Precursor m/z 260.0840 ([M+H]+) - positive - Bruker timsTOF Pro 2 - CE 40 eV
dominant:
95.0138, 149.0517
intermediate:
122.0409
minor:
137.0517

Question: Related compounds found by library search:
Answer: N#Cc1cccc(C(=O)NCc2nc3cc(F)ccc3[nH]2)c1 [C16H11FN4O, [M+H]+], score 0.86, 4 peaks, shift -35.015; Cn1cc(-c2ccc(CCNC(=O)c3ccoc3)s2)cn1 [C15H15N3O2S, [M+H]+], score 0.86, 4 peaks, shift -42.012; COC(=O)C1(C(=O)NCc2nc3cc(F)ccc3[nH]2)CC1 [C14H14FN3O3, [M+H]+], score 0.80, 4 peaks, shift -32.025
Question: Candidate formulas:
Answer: C13H10FN3O2 (+3.9 ppm), C16H9N3O (+8.3 ppm), C10H14FN3O2S (-9.1 ppm); 22 CHNOPSFCl formulas within 10 ppm
Question: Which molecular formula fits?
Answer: C13H10FN3O2
Question: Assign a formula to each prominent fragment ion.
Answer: 149.0517 C8H6FN2+; 95.0138 C5H3O2+
Question: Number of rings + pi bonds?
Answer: 10
Question: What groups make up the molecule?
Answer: amide; benzene ring; furan; imidazole; aryl fluoride
Question: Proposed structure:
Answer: O=C(NCc1nc2cc(F)ccc2[nH]1)c1ccoc1
